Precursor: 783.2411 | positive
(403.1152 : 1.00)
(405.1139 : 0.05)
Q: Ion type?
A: [2M+Na]+
Q: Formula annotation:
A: C17H21ClN4O4
Q: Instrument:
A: Bruker timsTOF Pro 2
Q: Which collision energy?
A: 40 eV
Q: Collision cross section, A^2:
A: 275.0
